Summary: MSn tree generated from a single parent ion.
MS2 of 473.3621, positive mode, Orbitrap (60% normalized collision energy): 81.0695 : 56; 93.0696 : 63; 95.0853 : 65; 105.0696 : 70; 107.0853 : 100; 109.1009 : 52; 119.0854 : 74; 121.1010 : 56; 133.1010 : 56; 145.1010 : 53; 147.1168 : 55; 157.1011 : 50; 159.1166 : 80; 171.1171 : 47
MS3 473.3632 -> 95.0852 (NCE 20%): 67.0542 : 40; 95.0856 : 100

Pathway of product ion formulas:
C30H49O4+ -(C23H38O4)-> C7H11+
Precursor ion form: [M+H-2H2O]+. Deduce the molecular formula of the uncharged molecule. C30H52O6. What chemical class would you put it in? Lipids and lipid-like molecules > Prenol lipids > Triterpenoids. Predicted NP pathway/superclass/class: Terpenoids / Triterpenoids. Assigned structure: CC(C)(O)C(O)CCC(CO)C1CCC2(C)C3=C(CC(O)C12C)C1(C)CC(O)C(O)C(C)(C)C1CC3. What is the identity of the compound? Fasciculol C. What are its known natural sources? Hypholoma fasciculare, Hypholoma lateritium.
